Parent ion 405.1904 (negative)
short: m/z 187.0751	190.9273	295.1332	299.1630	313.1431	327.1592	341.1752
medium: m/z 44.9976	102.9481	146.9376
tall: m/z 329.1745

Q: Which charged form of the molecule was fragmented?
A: [M+HCOO]-
Q: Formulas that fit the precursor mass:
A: C15H21FN10 (-3.5 ppm), C21H28O5 (-4.1 ppm), C17H32N2O2S2 (+4.7 ppm); 26 CHNOPSFCl formulas within 5 ppm
Q: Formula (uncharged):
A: C21H28O5
Q: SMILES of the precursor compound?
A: CC12C=CC(=O)C=C1CCC1C2C(O)CC2(C)C1CCC2(O)C(=O)CO
Q: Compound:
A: prednisolone
Q: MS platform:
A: Orbitrap ID-X
Q: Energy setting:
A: 30% (normalized)
